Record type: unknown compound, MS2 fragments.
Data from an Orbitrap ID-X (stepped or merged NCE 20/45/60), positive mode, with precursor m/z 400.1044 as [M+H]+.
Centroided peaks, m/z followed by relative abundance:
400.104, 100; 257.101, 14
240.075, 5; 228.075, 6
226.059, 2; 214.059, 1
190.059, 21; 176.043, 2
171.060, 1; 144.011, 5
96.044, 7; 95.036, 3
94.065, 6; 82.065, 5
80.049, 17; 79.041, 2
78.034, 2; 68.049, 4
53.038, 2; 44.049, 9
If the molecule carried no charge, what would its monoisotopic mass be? 399.0977. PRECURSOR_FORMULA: C16H17F3N5O2S+. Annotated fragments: 257.101 C11H12F3N4+, 190.059 C7H7F3N3+, 80.049 C5H6N+. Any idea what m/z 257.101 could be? C11H12F3N4+. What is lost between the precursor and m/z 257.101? C5H5NO2S. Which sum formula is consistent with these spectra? C16H16F3N5O2S. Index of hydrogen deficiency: 10. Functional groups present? aniline nitrogen, sulfonamide, pyridine, pyrrolidine, pyrimidine, trifluoromethyl. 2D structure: c1ccc(S(=O)(=O)N2CC3CN(c4nccc(C(F)(F)F)n4)CC3C2)cn1.
